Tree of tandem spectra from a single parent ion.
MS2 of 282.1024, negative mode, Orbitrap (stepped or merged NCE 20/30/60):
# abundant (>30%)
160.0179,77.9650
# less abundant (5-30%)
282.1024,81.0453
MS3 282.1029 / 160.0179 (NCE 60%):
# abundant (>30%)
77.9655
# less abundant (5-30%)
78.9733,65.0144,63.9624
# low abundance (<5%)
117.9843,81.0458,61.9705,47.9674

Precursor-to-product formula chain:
C11H16N5O2S-, minus C7H10N2 gives C4H6N3O2S-
Question: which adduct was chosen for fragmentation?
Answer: [M-H]-
Question: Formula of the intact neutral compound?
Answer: C11H17N5O2S
Question: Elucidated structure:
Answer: Cc1c(C(C)NS(=O)(=O)c2cnn(C)c2)cnn1C
Question: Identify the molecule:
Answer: N-[1-(1,5-dimethyl-1H-pyrazol-4-yl)ethyl]-1-methyl-1H-pyrazole-4-sulfonamide
